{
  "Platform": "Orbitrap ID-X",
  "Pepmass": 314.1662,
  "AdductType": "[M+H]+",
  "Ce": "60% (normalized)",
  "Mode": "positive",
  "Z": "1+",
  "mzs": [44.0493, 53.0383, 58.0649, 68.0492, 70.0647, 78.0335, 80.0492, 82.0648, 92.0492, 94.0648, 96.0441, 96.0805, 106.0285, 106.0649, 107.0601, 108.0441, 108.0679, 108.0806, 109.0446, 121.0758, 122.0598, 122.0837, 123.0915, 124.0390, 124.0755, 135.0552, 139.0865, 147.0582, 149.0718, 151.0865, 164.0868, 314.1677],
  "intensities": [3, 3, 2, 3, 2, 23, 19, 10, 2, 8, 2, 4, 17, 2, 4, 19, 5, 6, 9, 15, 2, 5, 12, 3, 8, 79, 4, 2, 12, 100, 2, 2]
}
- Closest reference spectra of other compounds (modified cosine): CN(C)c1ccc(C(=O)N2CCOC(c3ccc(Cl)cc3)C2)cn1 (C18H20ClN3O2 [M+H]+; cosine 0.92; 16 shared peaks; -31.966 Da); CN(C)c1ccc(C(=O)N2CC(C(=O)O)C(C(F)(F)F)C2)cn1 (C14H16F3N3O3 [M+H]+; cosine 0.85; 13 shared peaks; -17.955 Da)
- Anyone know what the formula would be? C18H20FN3O
- Product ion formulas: 151.0865 C8H11N2O+; 135.0552 C7H7N2O+; 78.0335 C5H4N+
- Sum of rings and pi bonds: 10
- Structure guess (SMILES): CN(C)c1ccc(C(=O)N2CCC(c3ccccc3F)C2)cn1
